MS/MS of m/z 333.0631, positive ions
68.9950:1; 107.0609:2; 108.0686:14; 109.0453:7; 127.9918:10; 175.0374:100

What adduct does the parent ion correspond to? [M+H]+. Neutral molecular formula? C12H11F3N4O2S. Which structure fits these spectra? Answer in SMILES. c1cc(CN(C)C(=O)Nc2nncs2)ccc1OC(F)(F)F. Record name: 1-methyl-3-(1,3,4-thiadiazol-2-yl)-1-{[4-(trifluoromethoxy)phenyl]methyl}urea. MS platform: Bruker timsTOF Pro 2. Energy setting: 40 eV. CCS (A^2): 165.9.
